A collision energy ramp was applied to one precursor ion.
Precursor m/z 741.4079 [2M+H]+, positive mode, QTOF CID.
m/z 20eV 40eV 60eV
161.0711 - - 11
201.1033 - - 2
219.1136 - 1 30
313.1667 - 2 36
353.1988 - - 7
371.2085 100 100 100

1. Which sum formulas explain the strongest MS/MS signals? 371.2085 C20H27N4O3+, 313.1667 C17H21N4O2+, 219.1136 C12H15N2O2+, 161.0711 C9H9N2O+
2. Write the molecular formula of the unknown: C20H26N4O3
3. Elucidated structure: c1(C2CCCN2C(=O)c2ccc(N3CC(C)OC(C)C3)nc2)cc(C)no1
4. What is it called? 2,6-dimethyl-4-{5-[2-(3-methyl-1,2-oxazol-5-yl)pyrrolidine-1-carbonyl]pyridin-2-yl}morpholine
